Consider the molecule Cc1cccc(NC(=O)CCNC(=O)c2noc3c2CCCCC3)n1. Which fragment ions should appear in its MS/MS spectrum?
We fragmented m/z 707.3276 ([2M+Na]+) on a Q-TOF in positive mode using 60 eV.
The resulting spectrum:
High [above 30% of base peak]: 365.1587 [C18H22N4NaO3+]
Mid [5-30%]: 185.0672,257.0897 [C12H14N2NaO3+]
Low [below 5%]: 228.0743 [C10H11N3NaO2+]
CCS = 255.3
